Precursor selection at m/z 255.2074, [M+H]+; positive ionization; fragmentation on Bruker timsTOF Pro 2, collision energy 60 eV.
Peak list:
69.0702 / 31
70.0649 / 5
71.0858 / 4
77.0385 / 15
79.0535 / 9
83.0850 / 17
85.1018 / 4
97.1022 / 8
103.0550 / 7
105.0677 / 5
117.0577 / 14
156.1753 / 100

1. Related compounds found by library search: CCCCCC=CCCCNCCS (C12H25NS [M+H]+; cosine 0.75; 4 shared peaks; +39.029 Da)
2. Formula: C14H26N2O2
3. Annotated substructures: amide
4. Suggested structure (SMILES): O=C(C)NCC(=O)N1CCCC(CC)(CC)CC1
5. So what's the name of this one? N-[2-(4,4-diethylazepan-1-yl)-2-oxoethyl]acetamide
